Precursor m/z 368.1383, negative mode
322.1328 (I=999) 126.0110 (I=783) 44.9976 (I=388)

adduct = [M+HCOO]-
neutral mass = 323.1401
candidate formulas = C16H22ClN3O2 (+0.1 ppm), C13H23ClFN3O3 (-3.4 ppm), C11H22ClF4N3O (+4.2 ppm), C14H27ClNO3P (-5.0 ppm); 18 CHNOPSFCl formulas within 5 ppm
formula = C16H22ClN3O2
fragments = 322.1328 C16H21ClN3O2-; 126.0110 C6H5ClN-
smiles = O=C(NCC1(N2CCOCC2)CCC1)Nc1ccccc1Cl
instrument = Orbitrap ID-X
collision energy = 20% (normalized)
